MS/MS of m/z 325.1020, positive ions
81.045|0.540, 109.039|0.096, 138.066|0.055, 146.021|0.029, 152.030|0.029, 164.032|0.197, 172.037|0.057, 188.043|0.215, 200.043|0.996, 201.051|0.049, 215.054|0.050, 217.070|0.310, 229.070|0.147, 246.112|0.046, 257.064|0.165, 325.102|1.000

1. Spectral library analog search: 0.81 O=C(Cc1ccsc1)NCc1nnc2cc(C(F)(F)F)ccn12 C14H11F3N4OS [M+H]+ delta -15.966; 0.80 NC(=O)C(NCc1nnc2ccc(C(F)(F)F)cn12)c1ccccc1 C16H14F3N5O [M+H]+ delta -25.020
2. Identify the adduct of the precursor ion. [M+H]+
3. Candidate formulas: C13H11F3N6O (+0.2 ppm), C16H21O3PS (-0.6 ppm), C9H18FN6O2PS (+4.2 ppm); 38 CHNOPSFCl formulas within 5 ppm
4. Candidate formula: C13H11F3N6O
5. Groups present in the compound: amide, pyridine, imidazole, trifluoromethyl
6. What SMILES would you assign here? C(F)(F)(F)c1ccn2c(CNC(=O)Cn3ccnc3)nnc2c1
7. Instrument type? Orbitrap ID-X
8. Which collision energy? merged NCE 20/30/60
